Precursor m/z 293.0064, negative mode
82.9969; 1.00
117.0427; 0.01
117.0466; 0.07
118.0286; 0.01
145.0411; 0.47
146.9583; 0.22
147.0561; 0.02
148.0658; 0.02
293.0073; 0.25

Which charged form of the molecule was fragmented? [M-H]-
Give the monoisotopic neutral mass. 294.0133
MolecularFormula: C12H10N2O3S2
What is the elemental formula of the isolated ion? C12H9N2O3S2-
Fragment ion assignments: 146.9583 C4H3O2S2-; 145.0411 C8H5N2O-; 117.0466 C7H5N2-; 82.9969 C4H3S-
Proposed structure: O=C1NCc2cccc(NS(=O)(=O)c3cccs3)c21
MS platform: Bruker timsTOF Pro 2
CE: 40 eV
CCS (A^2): 159.1
